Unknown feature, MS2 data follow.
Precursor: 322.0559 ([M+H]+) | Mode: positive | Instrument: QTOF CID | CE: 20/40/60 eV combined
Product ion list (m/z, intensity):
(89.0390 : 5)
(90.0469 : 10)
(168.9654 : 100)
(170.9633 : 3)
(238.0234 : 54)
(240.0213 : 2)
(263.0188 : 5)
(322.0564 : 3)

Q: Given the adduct [M+H]+, what is the neutral mass? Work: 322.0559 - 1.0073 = 321.0486 Da.
Elemental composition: C14H16BrN3O, +3.0 ppm, RDBE 8.
Fragment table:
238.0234 C11H13BrN+, loss of C3H4N2O
168.9654 C7H6Br+, loss of C7H11N3O
90.0469 C7H6+, loss of C7H11BrN3O
89.0390 C7H5+, loss of C7H12BrN3O
Confirmed: Cc1nnc(CN(Cc2cccc(Br)c2)C2CC2)o1 (C14H16BrN3O).
